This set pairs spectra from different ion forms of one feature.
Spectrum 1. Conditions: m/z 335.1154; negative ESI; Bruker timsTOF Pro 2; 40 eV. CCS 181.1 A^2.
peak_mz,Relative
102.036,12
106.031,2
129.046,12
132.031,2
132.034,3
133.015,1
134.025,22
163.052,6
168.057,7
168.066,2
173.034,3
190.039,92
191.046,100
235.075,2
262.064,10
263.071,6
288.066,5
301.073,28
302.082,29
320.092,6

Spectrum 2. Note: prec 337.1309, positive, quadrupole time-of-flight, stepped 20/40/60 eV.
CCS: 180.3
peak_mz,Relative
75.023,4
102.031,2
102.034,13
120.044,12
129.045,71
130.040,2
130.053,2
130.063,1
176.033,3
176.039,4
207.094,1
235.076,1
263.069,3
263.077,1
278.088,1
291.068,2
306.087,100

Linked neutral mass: 336.1227 from 335.1154 as [M-H]-; 336.1236 from 337.1309 as [M+H]+
- Deduce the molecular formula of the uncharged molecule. C18H16N4O3
- MS2 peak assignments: from the [M-H]- precursor, 302.082 C17H10N4O2-; 301.073 C17H9N4O2-; 191.046 C9H7N2O3-; 129.046 C8H5N2-; 102.036 C7H4N-
- 2D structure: CNC(=O)c1cc(OC)ccc1NC(=O)c1cnc2ccccc2n1
- Assigned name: N-[4-methoxy-2-(methylcarbamoyl)phenyl]quinoxaline-2-carboxamide
